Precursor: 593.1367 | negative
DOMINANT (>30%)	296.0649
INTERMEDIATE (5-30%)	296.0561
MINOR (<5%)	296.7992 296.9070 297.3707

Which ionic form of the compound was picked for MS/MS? [2M-H]-
Neutral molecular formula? C13H10F3N3O2
Instrument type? Bruker timsTOF Pro 2
Energy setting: 40 eV
CCS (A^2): 275.6
